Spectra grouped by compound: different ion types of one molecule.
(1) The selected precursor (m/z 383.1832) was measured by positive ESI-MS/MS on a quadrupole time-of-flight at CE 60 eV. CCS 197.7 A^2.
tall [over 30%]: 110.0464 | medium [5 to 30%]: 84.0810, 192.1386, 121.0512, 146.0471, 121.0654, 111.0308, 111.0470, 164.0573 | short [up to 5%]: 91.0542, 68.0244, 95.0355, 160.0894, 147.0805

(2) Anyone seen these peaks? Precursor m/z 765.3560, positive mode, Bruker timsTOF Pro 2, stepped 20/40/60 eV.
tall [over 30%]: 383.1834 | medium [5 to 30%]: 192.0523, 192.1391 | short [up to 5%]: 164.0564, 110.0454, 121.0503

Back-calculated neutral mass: 382.1759 from 383.1832 as [M+H]+, 382.1744 from 765.3560 as [2M+H]+.
Which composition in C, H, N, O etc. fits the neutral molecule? C19H22N6O3. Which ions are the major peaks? from the [2M+H]+ precursor, 383.1834 C19H23N6O3+; 192.1391 C12H18NO+; 192.0523 C7H6N5O2+; 164.0564 C6H6N5O+. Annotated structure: C1CC(c2cccc(OC)c2)CCN1C(=O)CCc1nc(-c2nnc[nH]2)no1. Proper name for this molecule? 1-[4-(3-methoxyphenyl)piperidin-1-yl]-3-[3-(4H-1,2,4-triazol-3-yl)-1,2,4-oxadiazol-5-yl]propan-1-one.
